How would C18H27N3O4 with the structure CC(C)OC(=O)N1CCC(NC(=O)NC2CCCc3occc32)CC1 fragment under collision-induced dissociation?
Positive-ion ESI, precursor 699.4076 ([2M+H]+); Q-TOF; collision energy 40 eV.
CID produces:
| m/z | rel. int. | ion |
|---|---|---|
| 121.065 | 100 | C8H9O+ |
| 127.086 | 7 | C6H11N2O+ |
| 170.093 | 7 | C7H12N3O2+ |
| 171.076 | 11 | C7H11N2O3+ |
| 187.145 | 3 | C9H19N2O2+ |
| 188.104 | 13 | C7H14N3O3+ |
| 213.124 | 19 | C10H17N2O3+ |
| 230.151 | 38 | C10H20N3O3+ |
